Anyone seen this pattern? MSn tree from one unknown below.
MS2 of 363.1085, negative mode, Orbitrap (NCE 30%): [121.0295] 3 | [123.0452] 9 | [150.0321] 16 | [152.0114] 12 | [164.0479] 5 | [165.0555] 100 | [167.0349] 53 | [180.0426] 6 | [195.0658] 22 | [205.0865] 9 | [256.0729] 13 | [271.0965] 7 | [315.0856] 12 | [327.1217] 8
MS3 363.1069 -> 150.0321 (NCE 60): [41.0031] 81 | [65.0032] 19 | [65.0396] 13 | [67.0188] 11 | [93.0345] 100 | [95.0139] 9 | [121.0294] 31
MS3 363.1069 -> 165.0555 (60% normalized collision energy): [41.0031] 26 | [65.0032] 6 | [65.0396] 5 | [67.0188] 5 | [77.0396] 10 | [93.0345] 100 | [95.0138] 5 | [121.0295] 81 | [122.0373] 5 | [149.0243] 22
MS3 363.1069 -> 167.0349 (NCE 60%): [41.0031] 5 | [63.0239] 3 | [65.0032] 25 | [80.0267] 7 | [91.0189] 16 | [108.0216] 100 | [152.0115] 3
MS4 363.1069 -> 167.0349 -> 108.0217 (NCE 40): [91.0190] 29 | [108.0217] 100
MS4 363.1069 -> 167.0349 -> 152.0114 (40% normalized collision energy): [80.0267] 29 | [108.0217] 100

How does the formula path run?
C18H19O8- -(C10H13O5)-> C8H6O3-
C18H19O8- -(C9H10O5)-> C9H9O3-
C18H19O8- -(C10H12O4)-> C8H7O4- -(C2H3O2)-> C6H4O2-
C18H19O8- -(C10H12O4)-> C8H7O4- -(CH3)-> C7H4O4-
{"adduct": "[M-H]-", "formula": "C18H20O8", "smiles": "COc1cc(C(=O)O)ccc1Oc1ccc(C(O)C(O)CO)cc1OC"}
